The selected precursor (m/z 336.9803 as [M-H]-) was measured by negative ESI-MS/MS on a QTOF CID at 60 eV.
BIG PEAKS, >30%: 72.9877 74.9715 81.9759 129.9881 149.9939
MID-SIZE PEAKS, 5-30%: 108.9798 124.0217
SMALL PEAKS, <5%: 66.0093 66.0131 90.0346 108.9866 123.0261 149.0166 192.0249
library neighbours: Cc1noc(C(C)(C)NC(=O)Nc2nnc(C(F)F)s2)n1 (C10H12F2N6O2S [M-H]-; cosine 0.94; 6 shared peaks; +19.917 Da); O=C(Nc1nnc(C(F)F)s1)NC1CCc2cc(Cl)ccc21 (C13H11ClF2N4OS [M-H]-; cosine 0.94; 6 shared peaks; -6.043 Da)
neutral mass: 337.9874
formula: C10H9ClF2N4OS2
fragments: 149.9939 C3H2F2N3S-; 129.9881 C3HFN3S-; 124.0217 C6H6NS-
smiles: CC(NC(=O)Nc1nnc(C(F)F)s1)c1ccc(Cl)s1
name: 1-[(1S)-1-(5-chlorothiophen-2-yl)ethyl]-3-[5-(difluoromethyl)-1,3,4-thiadiazol-2-yl]urea
